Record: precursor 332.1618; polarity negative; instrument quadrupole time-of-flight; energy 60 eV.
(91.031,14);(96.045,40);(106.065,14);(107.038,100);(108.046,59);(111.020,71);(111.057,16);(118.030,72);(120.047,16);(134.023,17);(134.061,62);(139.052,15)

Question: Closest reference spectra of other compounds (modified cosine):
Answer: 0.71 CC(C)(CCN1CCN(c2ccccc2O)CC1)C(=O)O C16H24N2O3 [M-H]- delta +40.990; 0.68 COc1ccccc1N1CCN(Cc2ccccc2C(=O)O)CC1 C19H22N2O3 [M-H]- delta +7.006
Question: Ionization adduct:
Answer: [M-H]-
Question: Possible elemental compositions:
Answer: C17H23N3O4 (+0.7 ppm), C15H25F2N3OS (+1.3 ppm), C12H24ClN7O2 (+3.2 ppm); 32 CHNOPSFCl formulas within 10 ppm
Question: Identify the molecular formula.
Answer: C17H23N3O4
Question: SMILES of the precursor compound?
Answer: C1CN(c2ccccc2OC)CCN1C(=O)C1CCC(C(=O)O)N1
